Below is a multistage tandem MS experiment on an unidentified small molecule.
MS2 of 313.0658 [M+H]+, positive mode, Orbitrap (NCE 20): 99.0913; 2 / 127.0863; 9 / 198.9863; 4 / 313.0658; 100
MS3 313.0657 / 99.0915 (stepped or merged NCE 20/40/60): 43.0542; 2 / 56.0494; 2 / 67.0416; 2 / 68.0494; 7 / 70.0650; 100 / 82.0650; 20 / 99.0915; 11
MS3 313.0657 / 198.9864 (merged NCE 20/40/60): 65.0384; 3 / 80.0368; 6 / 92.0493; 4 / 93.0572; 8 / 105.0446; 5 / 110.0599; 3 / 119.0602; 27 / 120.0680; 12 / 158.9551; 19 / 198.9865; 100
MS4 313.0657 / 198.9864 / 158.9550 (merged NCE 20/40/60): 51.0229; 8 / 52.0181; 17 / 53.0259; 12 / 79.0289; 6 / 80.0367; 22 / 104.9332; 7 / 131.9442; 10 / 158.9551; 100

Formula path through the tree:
C12H18BrN4O+, minus C7H7BrN2O gives C5H11N2+
C12H18BrN4O+, minus C5H10N2O gives C7H8BrN2+, minus C3H4 gives C4H4BrN2+
Identify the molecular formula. C12H17BrN4O. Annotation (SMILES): O=C1NCCCC1N1CC(Cn2cc(Br)cn2)C1.
